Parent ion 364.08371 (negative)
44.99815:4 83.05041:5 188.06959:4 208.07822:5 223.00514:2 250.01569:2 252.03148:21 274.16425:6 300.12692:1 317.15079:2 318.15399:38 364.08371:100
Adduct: [M-H]-
Formula: C15H18F3NO4S
Precursor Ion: C15H17F3NO4S-
Fragments: 252.03148 C9H9F3NO2S-; 188.06959 C9H9F3N-; 83.05041 C5H7O-
Smiles: CS(=O)(=O)c1cc(CNC(=O)C2(O)CCCC2)cc(C(F)(F)F)c1
Instrument: Orbitrap ID-X
Collision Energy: NCE 20
